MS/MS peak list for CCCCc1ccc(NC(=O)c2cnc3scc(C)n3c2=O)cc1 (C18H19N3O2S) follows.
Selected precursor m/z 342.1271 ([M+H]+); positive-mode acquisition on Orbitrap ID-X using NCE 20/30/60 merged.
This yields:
strong (>30%): 211.0172 143.0273 193.0066 [C8H5N2O2S+]
medium (5-30%): 125.0167 [C5H5N2S+] 342.1263 [C18H20N3O2S+]
weak (<5%): 324.1166 [C18H18N3OS+] 98.0057
